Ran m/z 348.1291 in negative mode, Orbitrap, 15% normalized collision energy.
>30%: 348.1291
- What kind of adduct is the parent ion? [M+Cl]-
- exact_mass_neutral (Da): 313.1602
- So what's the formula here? C15H21F2N3O2
- Number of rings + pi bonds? 6
